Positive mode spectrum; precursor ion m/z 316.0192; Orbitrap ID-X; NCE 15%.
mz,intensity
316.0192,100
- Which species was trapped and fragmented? [M+H]+
- Candidate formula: C13H10BrN5
